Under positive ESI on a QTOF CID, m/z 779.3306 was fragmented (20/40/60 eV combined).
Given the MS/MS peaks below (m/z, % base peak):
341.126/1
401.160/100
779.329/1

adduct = [2M+Na]+
formula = C21H22N4O3
